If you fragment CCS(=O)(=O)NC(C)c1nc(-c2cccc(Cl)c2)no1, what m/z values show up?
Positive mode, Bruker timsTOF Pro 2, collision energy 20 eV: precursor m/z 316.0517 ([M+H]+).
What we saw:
136.0435 999
153.0221 382
181.0175 77
223.0512 79
316.0521 59
Ion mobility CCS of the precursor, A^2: 168.3
